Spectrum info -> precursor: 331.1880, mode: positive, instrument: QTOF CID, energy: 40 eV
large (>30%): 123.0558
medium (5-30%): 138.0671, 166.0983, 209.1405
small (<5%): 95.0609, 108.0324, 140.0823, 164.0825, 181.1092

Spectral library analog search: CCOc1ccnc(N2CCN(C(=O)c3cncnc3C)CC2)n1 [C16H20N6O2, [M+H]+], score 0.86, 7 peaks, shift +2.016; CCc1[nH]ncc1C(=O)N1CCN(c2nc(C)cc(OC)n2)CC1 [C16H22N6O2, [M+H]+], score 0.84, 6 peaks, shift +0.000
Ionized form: [M+H]+
exact_mass_neutral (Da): 330.1804
Molecular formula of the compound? C16H22N6O2
Fragment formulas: 209.1405 C10H17N4O+, 181.1092 C8H13N4O+, 166.0983 C8H12N3O+, 138.0671 C6H8N3O+, 123.0558 C6H7N2O+, 95.0609 C5H7N2+
Structural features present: amide; piperazine; pyrazole; pyrimidine
Canonical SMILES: CCOc1ccnc(N2CCN(C(=O)c3cn[nH]c3CC)CC2)n1
